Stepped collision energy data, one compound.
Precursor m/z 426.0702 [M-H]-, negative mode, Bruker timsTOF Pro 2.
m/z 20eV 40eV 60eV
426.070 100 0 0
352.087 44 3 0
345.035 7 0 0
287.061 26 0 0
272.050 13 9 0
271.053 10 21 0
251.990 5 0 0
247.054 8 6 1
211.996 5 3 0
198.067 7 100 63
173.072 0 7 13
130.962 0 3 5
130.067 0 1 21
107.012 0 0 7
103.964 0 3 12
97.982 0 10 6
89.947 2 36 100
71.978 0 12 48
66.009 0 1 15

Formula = C19H17N5O3S2
Smiles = Cc1ccc(-c2cc(NC(=O)CSc3nnc(NCc4ccco4)s3)on2)cc1
